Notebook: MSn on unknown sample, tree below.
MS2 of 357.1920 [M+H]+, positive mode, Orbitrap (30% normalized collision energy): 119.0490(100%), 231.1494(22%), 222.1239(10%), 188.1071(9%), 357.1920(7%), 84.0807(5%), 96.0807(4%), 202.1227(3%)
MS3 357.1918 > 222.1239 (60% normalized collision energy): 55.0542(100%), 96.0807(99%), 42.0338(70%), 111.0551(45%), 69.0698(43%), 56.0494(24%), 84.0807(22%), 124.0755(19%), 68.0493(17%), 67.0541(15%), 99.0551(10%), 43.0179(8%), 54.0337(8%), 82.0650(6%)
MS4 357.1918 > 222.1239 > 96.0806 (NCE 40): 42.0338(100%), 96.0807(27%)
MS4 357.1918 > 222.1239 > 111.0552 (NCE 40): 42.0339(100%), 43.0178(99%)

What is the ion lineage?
C19H25N4O3+ -(C8H9NO)-> C11H16N3O2+ -(C5H6N2O2)-> C6H10N+
C19H25N4O3+ -(C8H9NO)-> C11H16N3O2+ -(C6H9NO)-> C5H7N2O+
Composition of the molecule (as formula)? C19H24N4O3. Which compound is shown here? 2-methyl-N-(1-{[(5-methyl-1,2-oxazol-3-yl)carbamoyl]methyl}piperidin-4-yl)benzamide. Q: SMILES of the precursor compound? Cc1cc(NC(=O)CN2CCC(NC(=O)c3ccccc3C)CC2)no1.
